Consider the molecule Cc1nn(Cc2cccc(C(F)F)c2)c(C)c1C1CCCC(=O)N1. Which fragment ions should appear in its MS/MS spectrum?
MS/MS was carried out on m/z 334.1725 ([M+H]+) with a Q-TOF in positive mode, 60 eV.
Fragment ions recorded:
mz <- c(75.023, 77.038, 91.054, 95.029, 101.039, 121.045, 129.045, 141.051)
abundance <- c(6, 2, 56, 3, 38, 12, 2, 100)
label <- c("C6H3+", "C6H5+", "C7H7+", NA, "C8H5+", "C8H6F+", NA, "C8H7F2+")
CCS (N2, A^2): 184.7
